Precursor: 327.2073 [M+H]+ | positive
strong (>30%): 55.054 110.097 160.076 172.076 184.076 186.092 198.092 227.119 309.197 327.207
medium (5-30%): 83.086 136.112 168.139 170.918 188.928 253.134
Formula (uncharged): C20H26N2O2
Parent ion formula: C20H27N2O2+
Identify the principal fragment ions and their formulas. 309.197 C20H25N2O+, 186.092 C12H12NO+, 184.076 C12H10NO+, 160.076 C10H10NO+, 55.054 C4H7+
What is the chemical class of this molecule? Alkaloids and derivatives > Cinchona alkaloids
Candidate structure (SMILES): CCC1CN2CCC1CC2C(O)c1ccnc2ccc(OC)cc12
Instrument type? Orbitrap ID-X
Collision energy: 45% (normalized)
